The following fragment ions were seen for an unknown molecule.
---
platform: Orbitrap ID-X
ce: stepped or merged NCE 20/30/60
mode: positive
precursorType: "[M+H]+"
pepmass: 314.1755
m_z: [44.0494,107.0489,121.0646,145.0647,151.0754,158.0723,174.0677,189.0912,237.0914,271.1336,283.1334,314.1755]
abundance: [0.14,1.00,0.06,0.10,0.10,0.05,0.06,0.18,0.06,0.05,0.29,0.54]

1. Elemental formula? C19H23NO3
2. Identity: Armepavine
3. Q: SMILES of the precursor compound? COc1cc2c(cc1OC)C(Cc1ccc(O)cc1)N(C)CC2
4. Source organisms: Nelumbo nucifera, Berberis integerrima, Berberis turcomanica and others
